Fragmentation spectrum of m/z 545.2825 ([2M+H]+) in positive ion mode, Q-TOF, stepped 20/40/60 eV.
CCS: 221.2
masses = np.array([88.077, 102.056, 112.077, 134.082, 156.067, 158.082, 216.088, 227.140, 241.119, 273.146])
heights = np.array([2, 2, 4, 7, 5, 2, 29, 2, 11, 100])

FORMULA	C12H20N2O5
FRAGMENTS	273.146 C12H21N2O5+; 241.119 C11H17N2O4+; 216.088 C9H14NO5+; 156.067 C7H10NO3+; 134.082 C5H12NO3+; 112.077 C6H10NO+
NAME	2-[1-(1-ethyl-5-oxopyrrolidin-3-yl)-N-(2-methoxyethyl)formamido]acetic acid
SMILES	C1(C(=O)N(CCOC)CC(=O)O)CC(=O)N(CC)C1
